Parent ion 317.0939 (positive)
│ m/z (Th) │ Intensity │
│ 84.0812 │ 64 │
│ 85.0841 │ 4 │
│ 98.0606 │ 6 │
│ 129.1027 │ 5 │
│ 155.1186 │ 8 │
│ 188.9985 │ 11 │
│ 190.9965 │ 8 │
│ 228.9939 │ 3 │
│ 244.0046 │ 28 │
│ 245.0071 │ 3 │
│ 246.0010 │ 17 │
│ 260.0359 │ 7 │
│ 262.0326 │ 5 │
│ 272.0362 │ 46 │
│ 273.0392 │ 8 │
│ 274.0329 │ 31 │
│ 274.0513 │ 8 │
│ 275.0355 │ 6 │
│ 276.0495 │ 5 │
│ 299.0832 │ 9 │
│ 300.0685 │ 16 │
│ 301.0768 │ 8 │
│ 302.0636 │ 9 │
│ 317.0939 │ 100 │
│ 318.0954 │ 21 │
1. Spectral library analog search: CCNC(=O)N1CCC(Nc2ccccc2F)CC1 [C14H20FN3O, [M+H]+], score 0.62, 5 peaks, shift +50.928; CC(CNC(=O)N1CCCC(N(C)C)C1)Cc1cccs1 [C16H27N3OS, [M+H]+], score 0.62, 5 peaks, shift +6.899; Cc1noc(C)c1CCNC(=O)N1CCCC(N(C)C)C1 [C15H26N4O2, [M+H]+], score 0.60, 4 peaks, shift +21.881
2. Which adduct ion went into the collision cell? [M+H]+
3. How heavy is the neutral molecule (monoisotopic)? 316.0858
4. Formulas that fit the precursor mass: C16H19ClF2S (+0.7 ppm), C13H18Cl2N4O (+2.7 ppm), C10H15F3N2O6 (-5.1 ppm), C11H11F3N6O2 (-9.3 ppm); 69 CHNOPSFCl formulas within 10 ppm
5. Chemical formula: C13H18Cl2N4O
6. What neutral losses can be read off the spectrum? H3N (ammonia) to 300.0685; C2H7N (dimethylamine or ethylamine) to 272.0362
7. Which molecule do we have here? N-{2-[(3,5-dichloropyridin-2-yl)amino]ethyl}-1-ethylazetidine-2-carboxamide
8. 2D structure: CCN1CCC1C(=O)NCCNc1ncc(Cl)cc1Cl
9. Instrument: Bruker timsTOF Pro 2
10. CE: 20 eV
11. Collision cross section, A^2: 173.8
